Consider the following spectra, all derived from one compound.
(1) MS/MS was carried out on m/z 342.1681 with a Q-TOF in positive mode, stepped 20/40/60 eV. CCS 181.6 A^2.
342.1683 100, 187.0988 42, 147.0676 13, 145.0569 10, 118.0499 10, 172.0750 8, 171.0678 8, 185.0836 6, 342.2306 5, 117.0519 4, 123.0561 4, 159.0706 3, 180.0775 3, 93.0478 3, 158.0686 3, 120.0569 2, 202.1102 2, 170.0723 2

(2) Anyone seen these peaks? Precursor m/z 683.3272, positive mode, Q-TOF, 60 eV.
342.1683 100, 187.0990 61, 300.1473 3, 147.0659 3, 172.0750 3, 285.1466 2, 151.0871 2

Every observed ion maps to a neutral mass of 341.1608 from 342.1681 as [M+H]+; 341.1600 from 683.3272 as [2M+H]+.
{"formula": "C16H19N7O2", "fragments": "from the [2M+H]+ precursor, 342.1683 C16H20N7O2+, 187.0990 C10H11N4+, 147.0659 C7H7N4+", "smiles": "Cn1c(N2CCC(Nc3cccc4nncn34)C2)cc(=O)n(C)c1=O"}
